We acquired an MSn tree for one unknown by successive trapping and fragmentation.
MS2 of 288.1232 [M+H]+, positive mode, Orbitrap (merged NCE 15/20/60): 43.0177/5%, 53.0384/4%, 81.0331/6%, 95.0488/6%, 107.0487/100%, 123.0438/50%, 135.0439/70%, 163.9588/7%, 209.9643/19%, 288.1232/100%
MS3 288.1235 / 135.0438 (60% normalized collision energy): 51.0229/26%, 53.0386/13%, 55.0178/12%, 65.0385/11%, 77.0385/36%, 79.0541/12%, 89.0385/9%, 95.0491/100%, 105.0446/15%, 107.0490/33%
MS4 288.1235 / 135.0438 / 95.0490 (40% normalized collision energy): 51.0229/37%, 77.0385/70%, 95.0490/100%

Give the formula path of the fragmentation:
C16H18NO4+, minus C8H11NO2 gives C8H7O2+, minus C2O gives C6H7O+
- Which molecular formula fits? C16H17NO4
- Propose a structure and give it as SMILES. Cc1cc(C(=O)N(C)Cc2ccc(C(=O)O)cc2)c(C)o1
